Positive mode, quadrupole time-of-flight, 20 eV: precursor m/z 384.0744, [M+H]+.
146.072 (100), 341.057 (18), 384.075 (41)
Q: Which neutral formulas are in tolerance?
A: C15H12F3N5O2S (+1.9 ppm), C12H19ClN3O7P (+5.8 ppm), C13H14FN7O2S2 (+9.6 ppm); 166 CHNOPSFCl formulas within 10 ppm
Q: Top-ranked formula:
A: C15H12F3N5O2S
Q: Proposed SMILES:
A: Cc1nnnn1-c1cccc(NS(=O)(=O)c2ccccc2C(F)(F)F)c1
